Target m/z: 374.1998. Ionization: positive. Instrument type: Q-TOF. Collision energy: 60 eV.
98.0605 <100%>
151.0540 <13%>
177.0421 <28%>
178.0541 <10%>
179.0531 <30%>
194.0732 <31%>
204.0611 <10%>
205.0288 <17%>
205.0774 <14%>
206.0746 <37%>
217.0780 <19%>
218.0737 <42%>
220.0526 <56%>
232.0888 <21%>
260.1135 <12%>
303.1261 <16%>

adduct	[M+H]+
candidate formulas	C19H24FN5O2 (+3.0 ppm), C11H28FN7O4S (+4.7 ppm), C15H33Cl2N3O3 (+7.0 ppm), C12H29F2N7S2 (+8.4 ppm); 54 CHNOPSFCl formulas within 10 ppm
formula	C19H24FN5O2
smiles	COc1ccc2c(NC3CCCN(C(=O)N4CCCC4)C3)ncnc2c1F
